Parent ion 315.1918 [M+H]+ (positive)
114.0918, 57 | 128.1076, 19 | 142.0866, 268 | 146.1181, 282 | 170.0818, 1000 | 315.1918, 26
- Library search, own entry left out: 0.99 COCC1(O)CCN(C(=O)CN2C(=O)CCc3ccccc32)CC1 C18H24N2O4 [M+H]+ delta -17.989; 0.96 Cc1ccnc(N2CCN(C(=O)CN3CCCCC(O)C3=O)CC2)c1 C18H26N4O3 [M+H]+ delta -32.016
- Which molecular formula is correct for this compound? C15H26N2O5
- Which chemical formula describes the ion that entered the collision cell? C15H27N2O5+
- Which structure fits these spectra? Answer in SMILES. COCC1(O)CCN(C(=O)CN2CCCCC(O)C2=O)CC1
- Instrument: Bruker timsTOF Pro 2
- Which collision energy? 20 eV
- Collision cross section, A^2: 175.1
